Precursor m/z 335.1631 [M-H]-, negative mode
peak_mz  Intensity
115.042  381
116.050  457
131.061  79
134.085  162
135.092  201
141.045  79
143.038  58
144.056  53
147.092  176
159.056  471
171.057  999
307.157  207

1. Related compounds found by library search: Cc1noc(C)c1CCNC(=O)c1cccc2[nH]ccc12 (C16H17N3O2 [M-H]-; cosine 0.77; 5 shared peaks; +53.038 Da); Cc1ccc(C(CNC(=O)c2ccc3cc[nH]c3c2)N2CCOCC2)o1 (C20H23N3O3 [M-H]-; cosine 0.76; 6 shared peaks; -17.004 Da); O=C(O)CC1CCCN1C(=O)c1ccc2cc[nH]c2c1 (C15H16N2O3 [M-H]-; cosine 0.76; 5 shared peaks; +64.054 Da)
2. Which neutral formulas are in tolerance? C18H20N6O (+1.5 ppm), C14H28N2O5S (-4.5 ppm), C16H30FO2PS (+4.6 ppm), C14H25F5O3 (-6.0 ppm), C19H25FO4 (-9.8 ppm); 41 CHNOPSFCl formulas within 10 ppm
3. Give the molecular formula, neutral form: C18H20N6O
4. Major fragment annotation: 159.056 C9H7N2O-; 147.092 C9H11N2-; 144.056 C8H6N3-; 135.092 C8H11N2-; 134.085 C8H10N2-; 131.061 C8H7N2-; 116.050 C8H6N-; 115.042 C8H5N-
5. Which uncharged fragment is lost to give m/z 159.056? C9H12N4
6. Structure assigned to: 1-{4-[2-(3,5-dimethyl-1H-pyrazol-4-yl)pyrrolidine-1-carbonyl]phenyl}-1H-1,2,3-triazole
7. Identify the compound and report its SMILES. c1cc(-n2ccnn2)ccc1C(=O)N1CCCC1c1c(C)n[nH]c1C
8. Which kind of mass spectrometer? Bruker timsTOF Pro 2
9. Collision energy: 40 eV
10. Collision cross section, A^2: 175.8
